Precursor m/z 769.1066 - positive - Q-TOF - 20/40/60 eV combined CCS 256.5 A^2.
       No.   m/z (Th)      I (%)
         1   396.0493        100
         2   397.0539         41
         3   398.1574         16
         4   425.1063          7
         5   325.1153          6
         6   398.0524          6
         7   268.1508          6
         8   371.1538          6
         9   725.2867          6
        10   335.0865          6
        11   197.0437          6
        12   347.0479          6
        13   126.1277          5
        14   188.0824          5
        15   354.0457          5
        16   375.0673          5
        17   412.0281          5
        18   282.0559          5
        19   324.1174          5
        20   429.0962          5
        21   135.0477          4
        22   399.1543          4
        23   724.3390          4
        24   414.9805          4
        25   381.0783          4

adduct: [2M+Na]+
formula: C16H14F3NO4S
rdbe: 9
smiles: O=S(=O)(NCc1cccc2c1OCO2)c1ccc(CC(F)(F)F)cc1
